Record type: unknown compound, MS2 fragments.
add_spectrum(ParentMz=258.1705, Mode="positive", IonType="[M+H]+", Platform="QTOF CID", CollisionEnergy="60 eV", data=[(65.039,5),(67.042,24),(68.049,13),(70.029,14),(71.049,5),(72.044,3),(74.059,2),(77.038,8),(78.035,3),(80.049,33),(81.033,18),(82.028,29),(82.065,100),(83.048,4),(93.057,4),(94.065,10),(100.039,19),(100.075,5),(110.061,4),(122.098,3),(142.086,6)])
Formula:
C13H23NO4
Which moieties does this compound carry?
amide; alcohol; methoxy; pyrrolidine
Resolved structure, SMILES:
O=C(C1CC(OCC)C1)N1CC(OC)CC1CO
